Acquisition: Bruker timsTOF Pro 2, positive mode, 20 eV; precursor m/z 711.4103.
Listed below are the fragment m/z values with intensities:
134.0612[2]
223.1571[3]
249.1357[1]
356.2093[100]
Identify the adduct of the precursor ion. [2M+H]+. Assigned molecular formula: C19H25N5O2. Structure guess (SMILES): CCn1c(C2C(C3CC3)CCN2C(=O)c2[nH]ccc2C2CC2)n[nH]c1=O.
